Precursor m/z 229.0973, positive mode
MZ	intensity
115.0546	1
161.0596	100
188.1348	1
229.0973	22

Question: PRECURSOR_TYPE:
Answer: [M+H]+
Question: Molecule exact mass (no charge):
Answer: 228.0899
Question: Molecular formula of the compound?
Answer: C13H12N2O2
Question: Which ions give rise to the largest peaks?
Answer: 161.0596 C10H9O2+
Question: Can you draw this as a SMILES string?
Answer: O=C(O)C=Cc1ccc(Cn2ccnc2)cc1
Question: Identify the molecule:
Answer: ozagrel
Question: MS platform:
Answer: Orbitrap ID-X
Question: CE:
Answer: NCE 20
